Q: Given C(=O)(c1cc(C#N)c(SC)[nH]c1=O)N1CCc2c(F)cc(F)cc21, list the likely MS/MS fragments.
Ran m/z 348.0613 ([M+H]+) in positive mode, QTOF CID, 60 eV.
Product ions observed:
S (>30%): 89.0141; 117.0089 [C6HN2O+]; 145.0036 [C7HN2O2+] | M (5-30%): 110.0064 [C5H4NS+]; 125.0175; 193.0070 [C8H5N2O2S+] | W (<5%): 74.9906; 122.0064 [C6H4NS+]
